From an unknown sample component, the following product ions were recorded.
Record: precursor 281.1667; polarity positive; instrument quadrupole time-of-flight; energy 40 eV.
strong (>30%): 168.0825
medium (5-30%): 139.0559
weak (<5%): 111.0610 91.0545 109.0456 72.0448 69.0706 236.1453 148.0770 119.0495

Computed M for [M+H]+: 281.1667 - 1.0073 = 280.1594
13 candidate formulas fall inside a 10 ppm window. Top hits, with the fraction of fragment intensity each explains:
C8H21FN8S +0.1 ppm, 94%
C15H21FN2O2 +2.6 ppm, 100%
C15H24N2OS -5.4 ppm, 95%
C18H20N2O +6.6 ppm, 95%
Note: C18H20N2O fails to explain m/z 111.0610, but C15H21FN2O2 accounts for it as C7H8F+.
Assigned: C15H21FN2O2; ppm error +2.6; rings + double bonds 6.
Explaining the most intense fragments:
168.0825 C9H11FNO+, loss of C6H11NO
139.0559 C8H8FO+, loss of C7H14N2O
111.0610 C7H8F+, loss of C8H14N2O2
109.0456 C7H6F+, loss of C8H16N2O2; fluorobenzyl
91.0545 C7H7+, loss of C8H15FN2O2
72.0448 C3H6NO+, loss of C12H16FNO
Product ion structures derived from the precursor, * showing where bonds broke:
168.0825 *CN(*)CCOc1ccccc1F
139.0559 *CCOc1ccccc1F
These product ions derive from NC(=O)CN(CCOc1ccccc1F)C1CCCC1, molecular formula C15H21FN2O2.
Caveat: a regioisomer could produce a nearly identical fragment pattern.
